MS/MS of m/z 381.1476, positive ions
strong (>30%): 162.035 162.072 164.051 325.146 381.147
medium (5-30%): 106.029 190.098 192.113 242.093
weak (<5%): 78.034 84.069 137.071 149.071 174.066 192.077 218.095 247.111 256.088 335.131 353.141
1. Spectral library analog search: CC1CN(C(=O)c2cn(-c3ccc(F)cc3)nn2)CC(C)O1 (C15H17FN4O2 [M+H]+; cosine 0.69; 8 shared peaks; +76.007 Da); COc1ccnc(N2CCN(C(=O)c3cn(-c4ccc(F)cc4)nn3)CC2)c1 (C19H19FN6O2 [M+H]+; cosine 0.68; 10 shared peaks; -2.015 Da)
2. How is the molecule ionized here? [M+H]+
3. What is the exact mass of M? 380.1397
4. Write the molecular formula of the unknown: C19H17FN6O2
5. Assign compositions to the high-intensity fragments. 192.113 C10H14N3O+; 192.077 C9H10N3O2+; 190.098 C10H12N3O+; 106.029 C6H4NO+
6. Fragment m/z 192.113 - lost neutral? C9H4FN3O
7. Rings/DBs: 14
8. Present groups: amide, benzene ring, pyridine, piperazine, aryl fluoride
9. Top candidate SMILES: O=C(c1cccnc1)N1CCN(C(=O)c2cn(-c3ccc(F)cc3)nn2)CC1
10. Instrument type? Bruker timsTOF Pro 2
11. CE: 20 eV
12. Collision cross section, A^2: 193.7
